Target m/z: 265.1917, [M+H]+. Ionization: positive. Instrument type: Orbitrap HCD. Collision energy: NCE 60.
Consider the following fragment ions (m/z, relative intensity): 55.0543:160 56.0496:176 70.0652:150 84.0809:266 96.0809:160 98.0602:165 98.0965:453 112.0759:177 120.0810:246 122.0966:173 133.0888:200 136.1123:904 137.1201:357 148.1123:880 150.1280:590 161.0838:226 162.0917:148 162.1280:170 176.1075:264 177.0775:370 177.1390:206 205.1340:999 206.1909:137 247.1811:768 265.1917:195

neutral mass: 264.1838
precursor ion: C15H25N2O2+
fragments: 247.1811 C15H23N2O+, 205.1340 C12H17N2O+, 150.1280 C10H16N+, 148.1123 C10H14N+, 136.1123 C9H14N+
formula: C15H24N2O2
rdbe: 5
np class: Alkaloids; Lysine alkaloids; Quinolizidine alkaloids
groups: lactam; piperidine
name: Oxymatrine
smiles: O=C1CCCC2C3CCC[N+]4([O-])CCCC(CN12)C34
reported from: Sophora flavescens, Sophora tonkinensis and 11 more
